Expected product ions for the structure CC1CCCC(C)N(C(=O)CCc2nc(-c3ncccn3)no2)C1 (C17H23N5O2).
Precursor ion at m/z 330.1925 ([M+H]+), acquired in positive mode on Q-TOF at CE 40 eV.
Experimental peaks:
strong (>30%): 121.0512 [C5H5N4+]
medium (5-30%): 128.1438 [C8H18N+] 175.0620 [C8H7N4O+]
weak (<5%): 69.0698 [C5H9+] 79.0290 [C4H3N2+] 100.0393 122.0350 [C5H4N3O+] 157.0512 [C8H5N4+] 202.0726 [C9H8N5O+] 203.0570 [C9H7N4O2+]
CCS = 180.5
